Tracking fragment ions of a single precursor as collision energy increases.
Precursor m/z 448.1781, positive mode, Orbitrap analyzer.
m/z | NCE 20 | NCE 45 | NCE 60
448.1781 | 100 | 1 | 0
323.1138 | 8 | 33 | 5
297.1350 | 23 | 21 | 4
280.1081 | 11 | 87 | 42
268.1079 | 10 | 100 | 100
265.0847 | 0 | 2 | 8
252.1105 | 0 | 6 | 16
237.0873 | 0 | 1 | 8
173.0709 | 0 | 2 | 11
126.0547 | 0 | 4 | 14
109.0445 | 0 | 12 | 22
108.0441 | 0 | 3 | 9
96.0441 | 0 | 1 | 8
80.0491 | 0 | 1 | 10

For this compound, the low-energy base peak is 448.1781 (C24H23FN5O3+) and the high-energy base peak is 268.1079 (C15H14N3O2+).
- Give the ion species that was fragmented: [M+H]+
- Top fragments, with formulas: 323.1138 C17H15N4O3+; 297.1350 C16H17N4O2+; 280.1081 C16H14N3O2+; 268.1079 C15H14N3O2+
- Write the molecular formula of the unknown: C24H22FN5O3
- Propose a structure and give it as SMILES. O=C(NCc1cccc(F)c1)N1CCc2nc3cc(-c4ccc(OC)cc4)[nH]n3c(=O)c2C1
